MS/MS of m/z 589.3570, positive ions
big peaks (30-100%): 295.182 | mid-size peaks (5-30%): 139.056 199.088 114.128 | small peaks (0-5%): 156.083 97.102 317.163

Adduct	[2M+H]+
Formula	C16H23FN2O2
Groups	methoxy, urea, benzene ring, aryl fluoride
Smiles	COc1cc(F)cc(CNC(=O)NC2CCCC(C)C2)c1
Instrument	Bruker timsTOF Pro 2
Collision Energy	stepped 20/40/60 eV
Ccs	246.4
